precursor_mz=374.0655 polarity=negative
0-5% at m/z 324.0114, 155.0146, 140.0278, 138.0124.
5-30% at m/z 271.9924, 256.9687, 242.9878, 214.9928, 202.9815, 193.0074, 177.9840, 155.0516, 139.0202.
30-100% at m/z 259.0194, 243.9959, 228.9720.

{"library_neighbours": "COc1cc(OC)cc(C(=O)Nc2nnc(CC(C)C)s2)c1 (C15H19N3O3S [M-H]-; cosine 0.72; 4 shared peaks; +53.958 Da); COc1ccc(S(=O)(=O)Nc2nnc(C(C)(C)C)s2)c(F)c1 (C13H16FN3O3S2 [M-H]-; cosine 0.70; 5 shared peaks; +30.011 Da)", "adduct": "[M-H]-", "formula": "C14H18FN3O4S2", "fragments": "202.9815 C7H4FO4S-, 155.0516 C8H8FO2-, 139.0202 C7H4FO2-", "smiles": "COc1cc(F)c(S(=O)(=O)Nc2nnc(CC(C)C)s2)cc1OC", "instrument": "Bruker timsTOF Pro 2", "collision_energy": "40 eV", "ccs": "185.4"}
